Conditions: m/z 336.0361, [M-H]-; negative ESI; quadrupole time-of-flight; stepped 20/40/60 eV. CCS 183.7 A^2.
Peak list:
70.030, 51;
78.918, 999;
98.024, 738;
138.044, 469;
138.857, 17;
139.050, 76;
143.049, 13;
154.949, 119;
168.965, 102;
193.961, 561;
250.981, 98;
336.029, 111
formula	C14H16BrN3O2
smiles	Cc1noc(C)c1NC(=O)N(C)Cc1ccc(Br)cc1
